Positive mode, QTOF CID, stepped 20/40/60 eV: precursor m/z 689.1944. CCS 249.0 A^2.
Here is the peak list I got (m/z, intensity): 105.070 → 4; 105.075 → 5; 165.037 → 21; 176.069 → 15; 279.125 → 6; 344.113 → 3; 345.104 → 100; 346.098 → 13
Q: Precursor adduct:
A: [2M+H]+
Q: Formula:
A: C16H16N4O3S
Q: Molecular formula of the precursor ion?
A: C32H33N8O6S2+
Q: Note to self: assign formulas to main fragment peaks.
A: 105.070 C8H9+
Q: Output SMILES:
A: Cc1ccc(C)c(S(=O)(=O)Nc2cccc(-n3cn[nH]c3=O)c2)c1
